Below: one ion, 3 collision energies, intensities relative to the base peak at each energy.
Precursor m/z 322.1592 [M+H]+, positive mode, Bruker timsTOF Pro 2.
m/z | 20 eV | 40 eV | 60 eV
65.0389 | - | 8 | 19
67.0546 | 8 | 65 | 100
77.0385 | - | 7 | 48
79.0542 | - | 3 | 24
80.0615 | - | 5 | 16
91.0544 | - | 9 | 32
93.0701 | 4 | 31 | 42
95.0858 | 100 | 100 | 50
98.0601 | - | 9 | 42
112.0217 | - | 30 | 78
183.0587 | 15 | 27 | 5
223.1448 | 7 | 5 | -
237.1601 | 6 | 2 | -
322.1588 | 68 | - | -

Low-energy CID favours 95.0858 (C7H11+), whereas high-energy CID favours 67.0546 (C5H7+).
Q: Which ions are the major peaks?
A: 183.0587 C8H11N2OS+, 112.0217 C5H6NS+, 98.0601 C5H8NO+, 95.0858 C7H11+, 93.0701 C7H9+, 91.0544 C7H7+, 80.0615 C6H8+, 79.0542 C6H7+
Q: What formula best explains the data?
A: C16H23N3O2S
Q: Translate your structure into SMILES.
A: O=C(CN1CCOC(c2nccs2)C1)NC(C1CC1)C1CC1
